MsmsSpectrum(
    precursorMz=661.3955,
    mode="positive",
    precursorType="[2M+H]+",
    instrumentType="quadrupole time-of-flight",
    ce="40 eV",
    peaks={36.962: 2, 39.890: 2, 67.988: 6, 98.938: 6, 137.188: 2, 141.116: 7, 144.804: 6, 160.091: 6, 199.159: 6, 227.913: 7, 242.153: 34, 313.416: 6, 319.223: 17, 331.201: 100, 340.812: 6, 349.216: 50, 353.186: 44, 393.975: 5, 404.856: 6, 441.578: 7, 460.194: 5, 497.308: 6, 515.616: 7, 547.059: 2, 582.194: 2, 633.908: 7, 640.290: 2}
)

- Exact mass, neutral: 330.1943
- Based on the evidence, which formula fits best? C19H26N2O3
- Annotated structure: CN(CC(=O)O)C1CCCN(C(=O)c2ccc3c(c2)CCC3)CC1
